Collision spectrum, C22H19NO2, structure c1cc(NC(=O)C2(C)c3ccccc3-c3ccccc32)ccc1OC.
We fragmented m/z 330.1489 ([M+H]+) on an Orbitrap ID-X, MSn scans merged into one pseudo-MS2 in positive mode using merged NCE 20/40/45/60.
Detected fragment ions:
mz,intensity,formula
95.0490,3,C6H7O+
98.0150,3,
122.0598,9,C7H8NO+
141.0697,3,
150.0462,5,C12H6+
152.0619,15,C12H8+
164.0619,7,C13H8+
165.0698,50,C13H9+
166.0777,22,C13H10+
169.0647,3,
176.0620,16,C14H8+
177.0698,6,C14H9+
178.0776,83,C14H10+
179.0855,100,C14H11+
181.1011,43,C14H13+
330.1483,61,C22H20NO2+
